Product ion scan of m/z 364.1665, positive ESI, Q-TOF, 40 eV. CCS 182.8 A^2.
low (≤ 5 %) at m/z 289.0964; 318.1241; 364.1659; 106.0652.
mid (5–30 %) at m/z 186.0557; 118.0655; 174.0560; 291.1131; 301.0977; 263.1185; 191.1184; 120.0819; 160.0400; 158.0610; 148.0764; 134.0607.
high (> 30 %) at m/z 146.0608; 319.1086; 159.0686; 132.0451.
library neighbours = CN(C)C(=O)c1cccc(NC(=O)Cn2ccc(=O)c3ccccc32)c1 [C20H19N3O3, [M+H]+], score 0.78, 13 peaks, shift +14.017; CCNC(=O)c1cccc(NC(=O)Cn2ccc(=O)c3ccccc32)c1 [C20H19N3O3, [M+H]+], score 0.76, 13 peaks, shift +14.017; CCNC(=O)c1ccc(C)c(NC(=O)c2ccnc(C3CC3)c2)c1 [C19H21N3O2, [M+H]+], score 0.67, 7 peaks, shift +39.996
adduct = [M+H]+
formula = C21H21N3O3
fragments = 319.1086 C19H15N2O3+; 186.0557 C11H8NO2+; 159.0686 C10H9NO+; 146.0608 C9H8NO+; 132.0451 C8H6NO+
rdbe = 13
groups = amide, benzene ring, pyridine
smiles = CCNC(=O)c1ccc(C)c(NC(=O)Cn2ccc(=O)c3ccccc32)c1
